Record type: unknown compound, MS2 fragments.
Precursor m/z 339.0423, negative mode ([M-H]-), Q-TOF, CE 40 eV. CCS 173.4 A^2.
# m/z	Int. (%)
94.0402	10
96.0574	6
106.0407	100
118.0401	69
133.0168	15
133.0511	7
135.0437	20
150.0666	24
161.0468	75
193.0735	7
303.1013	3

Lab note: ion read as [M-H]-, so M = 339.0423 + 1.0073 = 340.0496 Da.
Formula: C14H14Cl2N4O2, +0.6 ppm, RDBE 9 (one of 128 candidates at 10 ppm).
Assigned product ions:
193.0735 C8H9N4O2-, loss of C6H4Cl2
161.0468 C7H5N4O-, loss of C7H8Cl2O
150.0666 C7H8N3O-, loss of C7H5Cl2NO
133.0511 C6H5N4-, loss of C8H8Cl2O2
118.0401 C6H4N3-, loss of C8H9Cl2NO2
106.0407 C5H4N3-, loss of C9H9Cl2NO2
96.0574 C4H6N3-, loss of C10H7Cl2NO2
94.0402 C4H4N3-, loss of C10H9Cl2NO2
Portions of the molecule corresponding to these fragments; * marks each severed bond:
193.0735 *C(=O)N1CC(OC)CC1c1ncn[nH]1
161.0468 *C(=O)N1CC(*)CC1c1ncn[nH]1
150.0666 *CC(CC(*)c1ncn[nH]1)OC
133.0511 *C1CC(c2ncn[nH]2)N(*)C1
We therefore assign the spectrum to COC1CC(c2ncn[nH]2)N(C(=O)c2cccc(Cl)c2Cl)C1, a compound of formula C14H14Cl2N4O2.
Stereochemistry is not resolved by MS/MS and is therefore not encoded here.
